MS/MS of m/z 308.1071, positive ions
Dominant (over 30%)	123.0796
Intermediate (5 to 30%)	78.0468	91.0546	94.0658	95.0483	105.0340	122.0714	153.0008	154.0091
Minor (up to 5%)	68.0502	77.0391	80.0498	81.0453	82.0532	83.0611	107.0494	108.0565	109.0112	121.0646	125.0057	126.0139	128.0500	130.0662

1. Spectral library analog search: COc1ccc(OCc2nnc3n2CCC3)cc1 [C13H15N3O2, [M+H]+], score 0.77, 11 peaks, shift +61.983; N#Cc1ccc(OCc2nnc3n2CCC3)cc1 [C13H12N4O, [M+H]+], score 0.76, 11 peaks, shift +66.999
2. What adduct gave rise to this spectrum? [M+H]+
3. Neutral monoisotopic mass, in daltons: 307.0991
4. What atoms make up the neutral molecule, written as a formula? C14H17N3O3S
5. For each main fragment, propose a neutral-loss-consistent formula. 153.0008 C7H5O2S+; 123.0796 C8H11O+; 78.0468 C6H6+
6. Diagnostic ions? 91.0546 = benzyl/tropylium; 77.0391 = phenyl
7. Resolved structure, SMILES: COCc1ccc(S(=O)(=O)Cc2nc(C3CC3)n[nH]2)cc1
8. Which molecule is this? 3-cyclopropyl-5-{[4-(methoxymethyl)benzenesulfonyl]methyl}-1H-1,2,4-triazole
9. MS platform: Bruker timsTOF Pro 2
10. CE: 60 eV
11. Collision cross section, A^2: 175.6
